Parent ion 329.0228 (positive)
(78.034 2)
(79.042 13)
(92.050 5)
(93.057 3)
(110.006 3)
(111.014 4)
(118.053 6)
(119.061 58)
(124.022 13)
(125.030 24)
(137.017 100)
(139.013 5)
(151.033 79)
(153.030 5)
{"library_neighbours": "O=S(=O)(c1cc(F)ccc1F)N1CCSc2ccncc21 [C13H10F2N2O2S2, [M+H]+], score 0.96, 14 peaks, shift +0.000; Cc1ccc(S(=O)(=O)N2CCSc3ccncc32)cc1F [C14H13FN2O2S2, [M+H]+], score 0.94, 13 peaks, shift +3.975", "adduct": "[M+H]+", "candidate_formulas": "C8H13F4O5PS (-0.7 ppm), C21H6F2S (-0.9 ppm), C13H10F2N2O2S2 (+1.1 ppm), C12H12N2O5S2 (-9.9 ppm); 116 CHNOPSFCl formulas within 10 ppm", "formula": "C13H10F2N2O2S2", "smiles": "O=S(=O)(c1ccc(F)cc1F)N1CCSc2ccncc21", "instrument": "Bruker timsTOF Pro 2", "collision_energy": "60 eV", "ccs": "162.6"}
